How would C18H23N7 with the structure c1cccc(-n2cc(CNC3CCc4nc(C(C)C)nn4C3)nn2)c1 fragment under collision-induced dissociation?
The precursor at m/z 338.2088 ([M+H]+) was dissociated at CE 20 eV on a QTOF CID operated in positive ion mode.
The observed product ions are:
strong (>30%): 164.119 191.130 217.145 310.203 338.209
medium (5-30%): 120.081 130.066 181.145
weak (<5%): 106.065 147.092 173.108 293.175
CCS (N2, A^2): 180.2
